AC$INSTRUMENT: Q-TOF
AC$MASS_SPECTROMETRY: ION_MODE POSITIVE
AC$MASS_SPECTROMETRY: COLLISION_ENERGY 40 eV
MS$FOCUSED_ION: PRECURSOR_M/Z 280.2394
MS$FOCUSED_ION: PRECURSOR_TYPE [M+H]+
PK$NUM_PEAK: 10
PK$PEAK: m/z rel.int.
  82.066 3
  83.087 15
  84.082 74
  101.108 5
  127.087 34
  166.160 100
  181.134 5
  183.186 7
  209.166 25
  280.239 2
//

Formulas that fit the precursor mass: C13H30FN3O2 (-0.3 ppm), C16H29N3O (+3.8 ppm), C9H26FN9 (+9.3 ppm)
What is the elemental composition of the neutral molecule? C16H29N3O
Peak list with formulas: 166.160 C11H20N+, 127.087 C6H11N2O+, 84.082 C5H10N+
Count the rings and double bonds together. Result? 4
Structure, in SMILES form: O=C(NCC1CC1)NC1CCN(C2CCCCC2)CC1
